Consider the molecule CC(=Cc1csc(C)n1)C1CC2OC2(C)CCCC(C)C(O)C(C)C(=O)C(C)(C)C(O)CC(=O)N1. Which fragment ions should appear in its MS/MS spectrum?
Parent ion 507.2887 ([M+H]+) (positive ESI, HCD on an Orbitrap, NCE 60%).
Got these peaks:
Peak,M/Z,Rel. Int.,ion
1,67.054,0.50,
2,69.070,0.51,
3,81.070,0.70,
4,95.085,0.40,
5,107.085,0.44,
6,109.101,0.51,
7,112.021,0.38,
8,125.042,0.37,
9,126.037,1.00,C6H8NS+
10,164.053,0.60,
11,166.069,0.58,
12,167.064,0.51,
